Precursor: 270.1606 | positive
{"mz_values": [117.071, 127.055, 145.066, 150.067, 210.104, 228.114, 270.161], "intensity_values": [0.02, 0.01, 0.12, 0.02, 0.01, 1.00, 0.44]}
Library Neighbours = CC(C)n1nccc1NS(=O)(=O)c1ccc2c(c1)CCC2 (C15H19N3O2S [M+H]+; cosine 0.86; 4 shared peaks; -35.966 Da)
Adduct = [M+H]+
Candidate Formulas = C16H19N3O (+1.9 ppm), C13H20FN3O2 (-2.3 ppm), C12H25ClFNO2 (-9.1 ppm); 11 CHNOPSFCl formulas within 10 ppm
Formula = C16H19N3O
Neutral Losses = C3H6 (propene) to 228.114
Groups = amide; benzene ring; pyrazole
Smiles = CC(C)n1cc(NC(=O)C2CC2c2ccccc2)cn1
Instrument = Bruker timsTOF Pro 2
Collision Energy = 20 eV
Ccs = 176.2
